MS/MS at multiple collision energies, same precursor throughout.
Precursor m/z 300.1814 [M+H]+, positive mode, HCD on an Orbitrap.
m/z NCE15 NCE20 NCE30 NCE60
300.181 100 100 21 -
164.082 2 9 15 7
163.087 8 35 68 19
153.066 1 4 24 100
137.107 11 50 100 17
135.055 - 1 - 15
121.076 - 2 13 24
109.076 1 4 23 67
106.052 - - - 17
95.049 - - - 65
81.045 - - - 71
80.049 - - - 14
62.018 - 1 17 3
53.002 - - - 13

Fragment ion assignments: 164.082 C8H10N3O+; 163.087 C9H11N2O+; 137.107 C8H13N2+; 135.055 C7H7N2O+; 121.076 C7H9N2+; 109.076 C6H9N2+; 106.052 C6H6N2+; 81.045 C4H5N2+. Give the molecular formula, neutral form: C16H21N5O. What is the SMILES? CCCc1nccnc1NC(=O)c1cc(C2CC2)nn1CC.
